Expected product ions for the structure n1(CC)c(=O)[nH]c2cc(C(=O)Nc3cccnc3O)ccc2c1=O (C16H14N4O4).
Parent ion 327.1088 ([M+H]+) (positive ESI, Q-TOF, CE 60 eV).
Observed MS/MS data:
217.059 2
189.067 8 C10H9N2O2+
188.047 12 C9H6N3O2+
161.072 20 C9H9N2O+
161.035 39 C8H5N2O2+
133.040 58 C7H5N2O+
118.029 70
106.029 43 C6H4NO+
105.045 100 C6H5N2+
90.034 29
78.034 8 C5H4N+
